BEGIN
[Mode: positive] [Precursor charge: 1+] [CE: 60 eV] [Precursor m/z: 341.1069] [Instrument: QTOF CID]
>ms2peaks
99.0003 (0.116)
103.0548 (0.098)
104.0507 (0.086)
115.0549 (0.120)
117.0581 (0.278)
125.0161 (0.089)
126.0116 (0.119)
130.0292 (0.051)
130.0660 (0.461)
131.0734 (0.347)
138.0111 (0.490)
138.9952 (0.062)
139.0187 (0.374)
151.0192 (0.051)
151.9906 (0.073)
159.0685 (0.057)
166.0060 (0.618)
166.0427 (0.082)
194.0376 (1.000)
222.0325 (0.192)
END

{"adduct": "[M+H]+", "formula": "C16H18ClFN2O3", "name": "1-{4-chloro-3-[(2S,4S)-4-fluoro-2-(hydroxymethyl)pyrrolidine-1-carbonyl]phenyl}pyrrolidin-2-one", "smiles": "O=C1CCCN1c1ccc(Cl)c(C(=O)N2CC(F)CC2CO)c1"}
